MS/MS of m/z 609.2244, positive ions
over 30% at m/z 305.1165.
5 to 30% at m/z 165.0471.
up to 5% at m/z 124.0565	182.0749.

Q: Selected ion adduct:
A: [2M+H]+
Q: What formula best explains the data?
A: C15H17ClN4O
Q: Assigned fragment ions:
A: 305.1165 C15H18ClN4O+; 182.0749 C10H13ClN+; 165.0471 C10H10Cl+
Q: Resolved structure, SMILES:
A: Cc1n[nH]c(CC(=O)N2CCCC2c2ccccc2Cl)n1
Q: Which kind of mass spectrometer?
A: Bruker timsTOF Pro 2
Q: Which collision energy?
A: 20/40/60 eV combined
Q: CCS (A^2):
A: 291.5
